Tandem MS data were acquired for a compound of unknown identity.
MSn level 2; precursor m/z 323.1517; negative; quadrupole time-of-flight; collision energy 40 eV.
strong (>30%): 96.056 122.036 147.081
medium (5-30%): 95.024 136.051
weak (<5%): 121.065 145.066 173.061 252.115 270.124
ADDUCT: [M-H]-
FORMULA: C18H20N4O2
SMILES: c12cc(C)c(C)cc1OC(C(=O)Nc1cc(C)nn1CCC#N)C2
NAME: N-[1-(2-cyanoethyl)-3-methyl-1H-pyrazol-5-yl]-5,6-dimethyl-2,3-dihydro-1-benzofuran-2-carboxamide
